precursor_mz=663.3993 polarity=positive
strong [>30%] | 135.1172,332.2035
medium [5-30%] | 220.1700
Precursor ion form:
[2M+H]+
Q: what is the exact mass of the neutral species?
331.1948
Assigned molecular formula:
C20H26FNO2
Groups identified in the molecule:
amide; benzene ring; aryl fluoride
In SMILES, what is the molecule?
O=C(CCCOc1ccc(F)cc1)NC12CC3CC(CC(C3)C1)C2
Which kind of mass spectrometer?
Bruker timsTOF Pro 2
Collision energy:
stepped 20/40/60 eV
